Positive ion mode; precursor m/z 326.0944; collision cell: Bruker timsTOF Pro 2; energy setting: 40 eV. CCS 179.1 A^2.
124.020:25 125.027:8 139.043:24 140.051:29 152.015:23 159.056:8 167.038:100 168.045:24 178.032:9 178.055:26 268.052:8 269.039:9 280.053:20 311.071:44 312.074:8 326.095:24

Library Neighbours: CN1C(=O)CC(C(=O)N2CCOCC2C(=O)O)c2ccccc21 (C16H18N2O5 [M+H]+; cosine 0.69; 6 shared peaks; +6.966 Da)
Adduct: [M+H]+
Neutral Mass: 325.0863
Candidate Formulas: C11H18Cl2FN5O (-0.4 ppm), C12H16ClN7S (-1.6 ppm), C17H12FN3O3 (+2.6 ppm), C14H17Cl2N5 (+3.1 ppm), C12H13ClFN7O (+5.3 ppm); 67 CHNOPSFCl formulas within 10 ppm
Formula: C17H12FN3O3
Smiles: COc1cc2c(Oc3ccc(C#N)cc3OC)ncnc2cc1F
